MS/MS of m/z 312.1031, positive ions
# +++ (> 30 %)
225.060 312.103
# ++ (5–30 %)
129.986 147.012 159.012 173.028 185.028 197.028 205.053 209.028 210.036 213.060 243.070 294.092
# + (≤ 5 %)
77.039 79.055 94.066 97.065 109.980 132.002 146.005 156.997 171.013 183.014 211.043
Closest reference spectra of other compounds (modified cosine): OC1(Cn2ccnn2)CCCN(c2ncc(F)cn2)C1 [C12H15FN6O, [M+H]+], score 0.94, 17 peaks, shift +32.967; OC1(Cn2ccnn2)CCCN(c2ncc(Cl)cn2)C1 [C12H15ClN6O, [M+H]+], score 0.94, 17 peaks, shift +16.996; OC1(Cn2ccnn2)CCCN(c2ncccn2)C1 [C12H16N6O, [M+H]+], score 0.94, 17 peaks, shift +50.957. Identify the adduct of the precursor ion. [M+H]+. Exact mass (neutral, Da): 311.0949. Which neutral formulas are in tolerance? C14H13N7S (+1.6 ppm), C13H15ClFN5O (+2.9 ppm), C7H16F3N3O7 (+5.8 ppm), C10H13N7O5 (-6.4 ppm), C18H17NO2S (-7.0 ppm); 46 CHNOPSFCl formulas within 10 ppm. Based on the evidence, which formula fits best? C13H15ClFN5O. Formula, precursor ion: C13H16ClFN5O+. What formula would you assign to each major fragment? 243.070 C11H13ClFN2O+; 225.060 C11H11ClFN2+; 213.060 C10H11ClFN2+; 185.028 C8H7ClFN2+; 159.012 C6H5ClFN2+. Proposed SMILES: OC1(Cn2ccnn2)CCCN(c2ncc(Cl)cc2F)C1. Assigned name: 1-(5-chloro-3-fluoropyridin-2-yl)-3-[(1H-1,2,3-triazol-1-yl)methyl]piperidin-3-ol. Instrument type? Bruker timsTOF Pro 2. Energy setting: stepped 20/40/60 eV.
